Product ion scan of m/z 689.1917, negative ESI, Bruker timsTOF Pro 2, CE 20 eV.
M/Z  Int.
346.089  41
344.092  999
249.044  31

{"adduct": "[2M-H]-", "formula": "C16H16ClN5O2", "smiles": "CC(NC(=O)CCc1ncc(-c2ccc(Cl)cc2)o1)c1nc[nH]n1"}
